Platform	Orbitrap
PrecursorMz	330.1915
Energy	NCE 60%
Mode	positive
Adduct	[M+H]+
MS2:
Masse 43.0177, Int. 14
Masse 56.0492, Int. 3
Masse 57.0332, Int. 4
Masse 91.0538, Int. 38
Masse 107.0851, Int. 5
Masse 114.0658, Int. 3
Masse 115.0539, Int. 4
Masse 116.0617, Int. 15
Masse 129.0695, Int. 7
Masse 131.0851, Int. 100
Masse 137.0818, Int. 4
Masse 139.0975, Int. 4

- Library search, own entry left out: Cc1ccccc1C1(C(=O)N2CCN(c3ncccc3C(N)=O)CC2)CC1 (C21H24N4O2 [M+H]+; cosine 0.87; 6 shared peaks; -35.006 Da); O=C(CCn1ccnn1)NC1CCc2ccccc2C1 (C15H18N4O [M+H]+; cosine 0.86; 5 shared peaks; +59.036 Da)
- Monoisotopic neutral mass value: 329.1852
- what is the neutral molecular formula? C17H23N5O2
- Motif-indicating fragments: 91.0538 = benzyl/tropylium
- Any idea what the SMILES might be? Cc1nc2n(n1)CCN(C(=O)NCc1ccc(C(C)(C)O)cc1)C2
